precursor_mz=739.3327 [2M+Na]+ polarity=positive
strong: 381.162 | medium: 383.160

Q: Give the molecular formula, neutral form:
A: C20H26N2O2S
Q: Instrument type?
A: Bruker timsTOF Pro 2
Q: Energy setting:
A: 40 eV
Q: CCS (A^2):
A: 259.0
